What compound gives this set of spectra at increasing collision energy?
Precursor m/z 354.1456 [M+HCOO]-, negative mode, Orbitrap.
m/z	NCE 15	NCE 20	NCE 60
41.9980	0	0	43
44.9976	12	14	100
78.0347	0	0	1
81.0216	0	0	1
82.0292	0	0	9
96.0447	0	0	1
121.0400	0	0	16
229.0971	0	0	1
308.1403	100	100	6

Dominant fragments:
308.1403 C18H18N3O2-; 41.9980 CNO-
State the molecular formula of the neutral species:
C18H19N3O2
Suggested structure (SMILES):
O=C(NCC1CC(=O)N(Cc2ccccc2)C1)c1cccnc1
